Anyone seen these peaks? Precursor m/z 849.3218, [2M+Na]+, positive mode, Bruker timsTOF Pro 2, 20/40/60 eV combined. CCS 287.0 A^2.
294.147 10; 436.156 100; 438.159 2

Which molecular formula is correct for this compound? C23H27NO4S
2D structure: C1COCCC1(C(=O)NC1CC(C)(c2ccccc2)C1)S(=O)(=O)c1ccccc1
Exam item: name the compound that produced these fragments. 4-(benzenesulfonyl)-N-(3-methyl-3-phenylcyclobutyl)oxane-4-carboxamide
